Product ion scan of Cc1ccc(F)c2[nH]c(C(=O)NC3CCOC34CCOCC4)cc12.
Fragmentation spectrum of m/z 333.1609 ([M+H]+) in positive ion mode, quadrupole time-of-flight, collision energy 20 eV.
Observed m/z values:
333.1620	100	C18H22FN2O3+
193.0779	58	C10H10FN2O+
176.0511	11	C10H7FNO+
158.1179	28	C8H16NO2+
141.0915	41	C8H13O2+
140.1074	36	C8H14NO+
123.0808	12	C8H11O+
97.0649	18	C6H9O+
Ion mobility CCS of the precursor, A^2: 181.0
